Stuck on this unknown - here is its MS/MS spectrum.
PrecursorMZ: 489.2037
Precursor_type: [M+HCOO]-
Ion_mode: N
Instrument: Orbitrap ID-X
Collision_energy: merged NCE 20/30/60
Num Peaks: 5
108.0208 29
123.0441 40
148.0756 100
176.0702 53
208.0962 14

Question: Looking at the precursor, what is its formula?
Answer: C28H29N2O6-
Question: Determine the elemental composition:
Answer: C27H28N2O4
Question: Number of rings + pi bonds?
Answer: 15
Question: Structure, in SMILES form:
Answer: CCN(C(=O)COc1ccccc1OC)C(c1ccc(OC)cc1)c1c[nH]c2ccccc12
